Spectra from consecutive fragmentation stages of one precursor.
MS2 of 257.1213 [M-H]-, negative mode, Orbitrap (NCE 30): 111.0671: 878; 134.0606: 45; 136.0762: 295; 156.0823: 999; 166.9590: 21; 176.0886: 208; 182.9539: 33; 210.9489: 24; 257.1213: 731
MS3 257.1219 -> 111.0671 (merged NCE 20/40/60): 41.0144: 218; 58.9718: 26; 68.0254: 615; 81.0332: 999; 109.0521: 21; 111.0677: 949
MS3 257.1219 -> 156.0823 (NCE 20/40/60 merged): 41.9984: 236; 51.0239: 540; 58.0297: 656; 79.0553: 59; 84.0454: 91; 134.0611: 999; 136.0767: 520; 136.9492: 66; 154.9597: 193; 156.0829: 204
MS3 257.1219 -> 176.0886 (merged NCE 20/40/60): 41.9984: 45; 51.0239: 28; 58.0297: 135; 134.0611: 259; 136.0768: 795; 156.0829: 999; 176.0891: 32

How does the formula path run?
C11H15F2N4O- -(C7H8F2O)-> C4H7N4-
FORMULA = C11H16F2N4O
SMILES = CN(Cc1ncn[nH]1)C(=O)C1CCC(F)(F)CC1
NAME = 4,4-difluoro-N-methyl-N-[(4H-1,2,4-triazol-3-yl)methyl]cyclohexane-1-carboxamide
